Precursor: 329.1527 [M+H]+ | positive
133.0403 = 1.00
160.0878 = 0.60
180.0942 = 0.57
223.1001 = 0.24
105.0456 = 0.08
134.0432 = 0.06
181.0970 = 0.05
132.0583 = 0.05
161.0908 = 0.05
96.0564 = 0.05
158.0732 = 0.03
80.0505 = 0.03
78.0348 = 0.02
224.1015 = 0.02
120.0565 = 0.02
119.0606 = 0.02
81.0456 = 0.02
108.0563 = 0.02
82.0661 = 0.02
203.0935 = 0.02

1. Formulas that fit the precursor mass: C10H25ClN6O2S (+1.8 ppm), C16H17FN6O (+1.9 ppm), C18H23F3S (-5.6 ppm), C13H27ClFN2O2P (-8.7 ppm); 50 CHNOPSFCl formulas within 10 ppm
2. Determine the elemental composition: C16H17FN6O
3. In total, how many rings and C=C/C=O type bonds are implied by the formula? 11
4. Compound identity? 4-cyano-N-{[(2S,4S)-4-fluoro-1-(pyridazin-3-yl)pyrrolidin-2-yl]methyl}-1-methyl-1H-pyrrole-2-carboxamide
5. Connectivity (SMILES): Cn1cc(C#N)cc1C(=O)NCC1CC(F)CN1c1cccnn1
6. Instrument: Bruker timsTOF Pro 2
7. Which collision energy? 40 eV
8. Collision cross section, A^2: 181.1
